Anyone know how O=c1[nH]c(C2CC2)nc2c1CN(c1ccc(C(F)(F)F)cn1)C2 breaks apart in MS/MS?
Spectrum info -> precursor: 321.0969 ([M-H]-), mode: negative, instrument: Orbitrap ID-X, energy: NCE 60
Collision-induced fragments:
above 30% of base peak: 66.035 / 41.998
5-30%: 211.049 / 184.038 / 174.068 / 161.033 / 149.072 / 114.016
